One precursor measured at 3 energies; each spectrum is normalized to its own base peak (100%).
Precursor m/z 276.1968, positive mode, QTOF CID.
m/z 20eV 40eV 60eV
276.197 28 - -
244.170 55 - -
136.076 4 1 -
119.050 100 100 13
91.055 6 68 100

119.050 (C8H7O+) dominates at low energy and 91.055 (C7H7+) at high energy.
Which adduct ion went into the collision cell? [M+H]+. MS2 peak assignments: 244.170 C16H22NO+; 119.050 C8H7O+; 91.055 C7H7+. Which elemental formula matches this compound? C17H25NO2. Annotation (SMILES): COCCC1(CNC(=O)c2ccccc2C)CCCC1.
